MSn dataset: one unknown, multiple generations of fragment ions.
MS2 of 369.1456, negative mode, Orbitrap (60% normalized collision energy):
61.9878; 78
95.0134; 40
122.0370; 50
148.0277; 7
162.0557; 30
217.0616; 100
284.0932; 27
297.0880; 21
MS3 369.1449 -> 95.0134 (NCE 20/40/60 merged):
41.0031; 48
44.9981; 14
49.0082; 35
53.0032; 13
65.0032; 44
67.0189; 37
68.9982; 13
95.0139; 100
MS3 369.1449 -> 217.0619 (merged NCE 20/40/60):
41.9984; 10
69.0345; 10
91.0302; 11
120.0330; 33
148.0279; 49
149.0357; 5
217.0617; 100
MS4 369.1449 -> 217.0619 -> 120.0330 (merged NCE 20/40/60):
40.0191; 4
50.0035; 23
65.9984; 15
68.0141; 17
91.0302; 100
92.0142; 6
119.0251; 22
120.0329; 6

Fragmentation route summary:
C20H21N2O5- -(C9H12O2)-> C11H9N2O3-
Precursor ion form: [M-H]-. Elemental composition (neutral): C20H22N2O5. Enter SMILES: COc1cc(OC)cc(C(=O)Nc2ccc(N3CCCC3=O)c(OC)c2)c1.
